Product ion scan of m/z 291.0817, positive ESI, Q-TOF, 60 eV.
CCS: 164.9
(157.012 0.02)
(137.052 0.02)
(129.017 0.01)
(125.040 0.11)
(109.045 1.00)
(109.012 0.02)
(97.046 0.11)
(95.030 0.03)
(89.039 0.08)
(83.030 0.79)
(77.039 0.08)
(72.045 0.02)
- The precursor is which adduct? [M+H]+
- Based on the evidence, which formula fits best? C11H15FN2O4S
- Peak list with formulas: 109.045 C7H6F+, 97.046 C6H6F+, 95.030 C6H4F+
- Anything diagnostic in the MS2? 109.045 = fluorobenzyl
- Assigned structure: Cc1ccc(S(=O)(=O)NCC(=O)NCCO)c(F)c1
- Name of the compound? 2-(2-fluoro-4-methylbenzenesulfonamido)-N-(2-hydroxyethyl)acetamide
